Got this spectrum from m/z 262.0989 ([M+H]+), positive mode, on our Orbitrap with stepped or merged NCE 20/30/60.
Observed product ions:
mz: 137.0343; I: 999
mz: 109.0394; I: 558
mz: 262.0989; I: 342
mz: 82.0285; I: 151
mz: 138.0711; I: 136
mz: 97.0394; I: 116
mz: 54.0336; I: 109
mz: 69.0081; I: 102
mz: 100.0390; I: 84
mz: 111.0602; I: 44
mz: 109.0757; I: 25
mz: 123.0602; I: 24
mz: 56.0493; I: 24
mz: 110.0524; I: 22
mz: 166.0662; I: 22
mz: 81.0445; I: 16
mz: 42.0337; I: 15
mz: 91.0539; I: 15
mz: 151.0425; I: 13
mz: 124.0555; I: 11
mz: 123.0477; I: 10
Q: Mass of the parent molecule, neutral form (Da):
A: 261.0914
Q: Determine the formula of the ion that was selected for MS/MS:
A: C13H13FN3O2+
Q: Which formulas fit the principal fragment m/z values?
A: 138.0711 C8H9FN+; 137.0343 C6H5N2O2+; 109.0394 C5H5N2O+
Q: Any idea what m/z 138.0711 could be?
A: C8H9FN+
Q: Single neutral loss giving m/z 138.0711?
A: C5H4N2O2
Q: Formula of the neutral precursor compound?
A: C13H12FN3O2
Q: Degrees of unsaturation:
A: 9
Q: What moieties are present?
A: amide, benzene ring, pyrimidine, aryl fluoride
Q: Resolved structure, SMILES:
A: c1(C)cc(NC(=O)Cn2cccnc2=O)ccc1F
